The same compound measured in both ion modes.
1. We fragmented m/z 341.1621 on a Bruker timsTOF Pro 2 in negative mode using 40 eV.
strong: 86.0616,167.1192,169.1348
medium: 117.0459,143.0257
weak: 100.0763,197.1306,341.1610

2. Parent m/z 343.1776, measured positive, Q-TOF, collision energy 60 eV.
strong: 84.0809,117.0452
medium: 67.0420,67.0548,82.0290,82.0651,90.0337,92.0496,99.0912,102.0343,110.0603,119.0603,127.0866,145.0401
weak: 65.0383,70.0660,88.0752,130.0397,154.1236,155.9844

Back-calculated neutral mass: 342.1694 from 341.1621 as [M-H]-, 342.1703 from 343.1776 as [M+H]+.
Formula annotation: C18H22N4O3
Determine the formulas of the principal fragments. from the [M+H]+ precursor, 127.0866 C6H11N2O+, 117.0452 C7H5N2+, 102.0343 C7H4N+, 84.0809 C5H10N+, 82.0651 C5H8N+
Can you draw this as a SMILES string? CC(C)C(=O)NC1CCCN(C(=O)C(=O)Nc2cccc(C#N)c2)C1
